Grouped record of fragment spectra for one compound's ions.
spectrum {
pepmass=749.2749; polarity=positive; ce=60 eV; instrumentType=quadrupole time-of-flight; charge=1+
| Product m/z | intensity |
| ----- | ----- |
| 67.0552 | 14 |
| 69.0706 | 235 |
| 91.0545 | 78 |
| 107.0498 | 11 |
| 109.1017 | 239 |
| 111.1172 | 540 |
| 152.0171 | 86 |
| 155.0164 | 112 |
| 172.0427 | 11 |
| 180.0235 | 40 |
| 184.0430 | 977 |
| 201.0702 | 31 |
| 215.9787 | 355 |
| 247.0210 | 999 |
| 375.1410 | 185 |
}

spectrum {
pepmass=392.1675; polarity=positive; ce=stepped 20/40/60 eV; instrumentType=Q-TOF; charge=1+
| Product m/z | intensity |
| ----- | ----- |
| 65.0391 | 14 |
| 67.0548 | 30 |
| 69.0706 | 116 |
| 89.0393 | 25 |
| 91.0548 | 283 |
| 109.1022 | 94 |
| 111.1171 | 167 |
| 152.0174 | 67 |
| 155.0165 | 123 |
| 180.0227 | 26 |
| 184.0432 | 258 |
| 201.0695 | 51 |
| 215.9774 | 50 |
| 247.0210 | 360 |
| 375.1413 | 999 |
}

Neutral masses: 374.1338 from 749.2749 as [2M+H]+, 374.1337 from 392.1675 as [M+NH4]+.
FORMULA	C16H26N2O4S2
FRAGMENTS	from the [M+NH4]+ precursor, 375.1413 C16H27N2O4S2+, 184.0432 C8H10NO2S+, 155.0165 C7H7O2S+, 111.1171 C8H15+, 91.0548 C7H7+
SMILES	CNS(=O)(=O)c1cccc(CNS(=O)(=O)CC2(C)CCCCC2)c1
